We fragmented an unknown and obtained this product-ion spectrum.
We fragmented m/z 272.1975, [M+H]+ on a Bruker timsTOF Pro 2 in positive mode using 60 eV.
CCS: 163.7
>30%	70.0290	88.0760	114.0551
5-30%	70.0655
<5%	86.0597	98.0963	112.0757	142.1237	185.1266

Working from [M+H]+: M = 272.1975 - 1.0073 = 271.1902 Da.
Considering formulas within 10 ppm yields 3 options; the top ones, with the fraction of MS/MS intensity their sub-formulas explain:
C13H25N3O3 +2.3 ppm, 100%
C11H22FN7 -6.8 ppm, 77%
C13H25F4N -7.7 ppm, 0%
Evidence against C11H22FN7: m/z 114.0551 is matched only by C5H8NO2+ from C13H25N3O3.
Top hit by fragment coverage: C13H25N3O3 [+2.3 ppm, RDBE 3]
Going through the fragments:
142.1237 C8H16NO+, loss of C5H10N2O2
114.0551 C5H8NO2+, loss of C8H18N2O
88.0760 C4H10NO+, loss of C9H16N2O2
70.0655 C4H8N+, loss of C9H18N2O3
70.0290 C3H4NO+, loss of C10H22N2O2
These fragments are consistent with N-[3-(morpholin-4-yl)butan-2-yl]morpholine-4-carboxamide, C13H25N3O3 (CC(NC(=O)N1CCOCC1)C(C)N1CCOCC1).
